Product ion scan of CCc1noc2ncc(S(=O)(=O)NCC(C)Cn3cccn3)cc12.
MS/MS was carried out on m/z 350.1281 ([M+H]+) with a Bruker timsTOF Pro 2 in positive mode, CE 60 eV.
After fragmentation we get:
175.063:33 147.056:48[C8H7N2O+] 147.031:7 135.020:13 123.092:39[C7H11N2+] 120.045:9 119.025:100[C6H3N2O+] 107.025:9 92.014:86 91.029:45[C5H3N2+] 81.045:33[C4H5N2+] 69.045:12[C3H5N2+]
Collision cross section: 184.5
